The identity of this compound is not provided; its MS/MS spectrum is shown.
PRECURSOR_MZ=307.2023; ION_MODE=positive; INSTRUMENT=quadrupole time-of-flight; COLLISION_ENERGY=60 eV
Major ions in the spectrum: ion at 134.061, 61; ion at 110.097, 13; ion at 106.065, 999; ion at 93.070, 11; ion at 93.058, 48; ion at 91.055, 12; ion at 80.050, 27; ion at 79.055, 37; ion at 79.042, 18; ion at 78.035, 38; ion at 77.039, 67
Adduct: [M+H]+. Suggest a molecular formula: C17H26N2O3. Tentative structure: CC(C)(CNC(=O)CCc1ccncc1)C1(O)CCCOC1.
